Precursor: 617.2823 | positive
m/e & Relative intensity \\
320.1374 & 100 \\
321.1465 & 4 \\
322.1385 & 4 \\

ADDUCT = [2M+Na]+
NEUTRAL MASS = 297.1477
FORMULA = C17H19N3O2
INSTRUMENT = Bruker timsTOF Pro 2
COLLISION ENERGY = 20 eV
